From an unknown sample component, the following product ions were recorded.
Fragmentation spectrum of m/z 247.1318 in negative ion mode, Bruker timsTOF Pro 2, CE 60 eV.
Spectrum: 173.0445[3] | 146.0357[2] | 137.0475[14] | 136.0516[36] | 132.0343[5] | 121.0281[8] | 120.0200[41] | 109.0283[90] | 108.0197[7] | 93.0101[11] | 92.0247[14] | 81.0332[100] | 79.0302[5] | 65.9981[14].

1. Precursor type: [M-H]-
2. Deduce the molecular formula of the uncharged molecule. C11H16N6O
3. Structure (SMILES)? CN(C)C(=O)c1cn[nH]c1NCc1ccnn1C
